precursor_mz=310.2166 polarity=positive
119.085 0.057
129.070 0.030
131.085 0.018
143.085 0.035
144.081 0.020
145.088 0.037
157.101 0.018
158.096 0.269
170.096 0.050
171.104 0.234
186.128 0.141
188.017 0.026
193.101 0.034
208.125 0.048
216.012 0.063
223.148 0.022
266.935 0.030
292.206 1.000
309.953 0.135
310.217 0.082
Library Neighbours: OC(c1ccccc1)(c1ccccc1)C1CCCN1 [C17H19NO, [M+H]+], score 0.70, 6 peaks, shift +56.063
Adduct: [M+H]+
Formula: C21H27NO
Neutral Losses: H2O (water) to 292.206
Smiles: Cc1cc(C)cc(C(O)(c2cc(C)cc(C)c2)C2CCCN2)c1
Instrument: Orbitrap ID-X
Collision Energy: NCE 15/20/30/60 merged
